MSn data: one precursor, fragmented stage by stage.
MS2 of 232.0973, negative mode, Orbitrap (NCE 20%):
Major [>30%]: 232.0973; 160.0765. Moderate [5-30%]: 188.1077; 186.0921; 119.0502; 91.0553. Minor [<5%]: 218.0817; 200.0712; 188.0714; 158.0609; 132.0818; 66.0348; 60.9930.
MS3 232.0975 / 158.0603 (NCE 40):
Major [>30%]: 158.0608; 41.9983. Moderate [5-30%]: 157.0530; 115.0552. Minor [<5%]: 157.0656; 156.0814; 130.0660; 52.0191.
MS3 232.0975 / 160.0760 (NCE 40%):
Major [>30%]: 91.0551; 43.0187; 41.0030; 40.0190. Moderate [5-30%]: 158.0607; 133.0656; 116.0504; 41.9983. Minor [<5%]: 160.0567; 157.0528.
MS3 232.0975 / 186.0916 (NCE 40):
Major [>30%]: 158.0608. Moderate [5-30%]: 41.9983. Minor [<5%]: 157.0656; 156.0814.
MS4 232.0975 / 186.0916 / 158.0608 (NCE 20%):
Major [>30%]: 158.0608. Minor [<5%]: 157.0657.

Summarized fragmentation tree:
C13H14NO3-, minus C3H6O2 gives C10H8NO-
C13H14NO3-, minus C3H4O2 gives C10H10NO-
C13H14NO3-, minus CH2O2 gives C12H12NO-, minus C2H4 gives C10H8NO-
{"adduct": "[M-H]-", "formula": "C13H15NO3", "name": "(2R)-1-(3-methylbenzoyl)pyrrolidine-2-carboxylic acid", "smiles": "c1ccc(C(=O)N2CCCC2C(=O)O)cc1C"}
